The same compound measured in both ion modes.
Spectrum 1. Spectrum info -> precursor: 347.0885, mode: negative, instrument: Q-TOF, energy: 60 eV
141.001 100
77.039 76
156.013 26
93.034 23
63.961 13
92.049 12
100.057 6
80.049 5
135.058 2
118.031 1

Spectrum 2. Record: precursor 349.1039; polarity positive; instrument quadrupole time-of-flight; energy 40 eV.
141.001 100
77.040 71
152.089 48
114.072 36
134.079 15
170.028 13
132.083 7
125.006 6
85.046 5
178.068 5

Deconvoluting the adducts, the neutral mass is 348.0958 from 347.0885 as [M-H]-; 348.0966 from 349.1039 as [M+H]+.
- Which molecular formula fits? C14H18F2N2O4S
- Which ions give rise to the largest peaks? from the [M-H]- precursor, 156.013 C6H6NO2S-, 100.057 C5H7FN-, 80.049 C5H6N-, 77.039 C6H5-, 63.961 O2S-
- SMILES: O=C(CNS(=O)(=O)c1ccccc1)N1CCC(F)(F)C(CO)C1
